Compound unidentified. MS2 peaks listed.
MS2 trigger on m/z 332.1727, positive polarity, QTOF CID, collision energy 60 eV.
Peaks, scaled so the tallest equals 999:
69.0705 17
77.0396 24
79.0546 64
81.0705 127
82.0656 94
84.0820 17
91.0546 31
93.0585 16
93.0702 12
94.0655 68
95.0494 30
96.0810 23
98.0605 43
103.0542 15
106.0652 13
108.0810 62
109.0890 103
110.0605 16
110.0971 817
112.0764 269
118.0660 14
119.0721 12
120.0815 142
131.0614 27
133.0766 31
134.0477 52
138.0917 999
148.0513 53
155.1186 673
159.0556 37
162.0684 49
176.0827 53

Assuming [M+H]+, subtracting the adduct gives 332.1727 - 1.0073 = 331.1654 Da for the neutral.
Accurate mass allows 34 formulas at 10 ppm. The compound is C16H21N5O3 (+3.0 ppm, 9 rings plus double bonds).
Key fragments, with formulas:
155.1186 C8H15N2O+, loss of C8H7N3O2
138.0917 C8H12NO+, loss of C8H10N4O2
120.0815 C8H10N+, loss of C8H12N4O3
112.0764 C6H10NO+, loss of C10H12N4O2
110.0971 C7H12N+, loss of C9H10N4O3
109.0890 C7H11N+, loss of C9H11N4O3
81.0705 C6H9+, loss of C10H13N5O3
Fragments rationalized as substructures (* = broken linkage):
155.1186 *C(C)N1CCC(C(N)=O)CC1
110.0971 *C1CCN(C(*)C)CC1
109.0890 *C1CCN(C(*)C)CC1
The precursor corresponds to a C16H21N5O3 species with structure CC(C(=O)Nc1ccc2[nH]c(=O)[nH]c2c1)N1CCC(C(N)=O)CC1.
